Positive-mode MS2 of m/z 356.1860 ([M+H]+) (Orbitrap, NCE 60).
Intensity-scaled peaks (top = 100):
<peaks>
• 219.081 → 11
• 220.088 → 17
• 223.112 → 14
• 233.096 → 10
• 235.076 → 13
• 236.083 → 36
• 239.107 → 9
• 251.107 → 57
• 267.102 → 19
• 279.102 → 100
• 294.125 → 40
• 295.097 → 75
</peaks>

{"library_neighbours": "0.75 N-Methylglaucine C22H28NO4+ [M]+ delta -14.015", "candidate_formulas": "C21H25NO4 (+1.0 ppm), C18H26FNO5 (-2.2 ppm), C14H22F5N5 (-2.3 ppm); 20 CHNOPSFCl formulas within 5 ppm", "formula": "C21H25NO4", "fragments": "295.097 C18H15O4+, 279.102 C18H15O3+, 251.107 C17H15O2+", "class": "Aporphines", "name": "Glaucine", "smiles": "COc1cc2c(cc1OC)-c1c(OC)c(OC)cc3c1C(C2)N(C)CC3", "reported_from": "Glaucium flavum, Berberis integerrima, Berberis nummularia, Liriodendron tulipifera and 43 more"}
